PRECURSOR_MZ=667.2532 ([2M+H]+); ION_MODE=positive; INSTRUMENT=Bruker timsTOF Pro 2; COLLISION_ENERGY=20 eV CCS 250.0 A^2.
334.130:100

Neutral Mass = 333.1226
Formula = C18H15N5O2
Fragments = 334.130 C18H16N5O2+
